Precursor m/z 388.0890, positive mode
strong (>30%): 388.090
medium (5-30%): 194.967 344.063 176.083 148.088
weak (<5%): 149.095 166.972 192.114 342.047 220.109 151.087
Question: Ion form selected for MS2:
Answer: [M+H]+
Question: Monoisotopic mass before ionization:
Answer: 387.0808
Question: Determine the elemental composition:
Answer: C19H18ClN3O2S
Question: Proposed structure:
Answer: Cc1nc(N2CCOCC2)ccc1NC(=O)c1sc2ccccc2c1Cl
Question: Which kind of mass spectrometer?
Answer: Bruker timsTOF Pro 2
Question: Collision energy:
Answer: stepped 20/40/60 eV
Question: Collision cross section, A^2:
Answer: 196.7
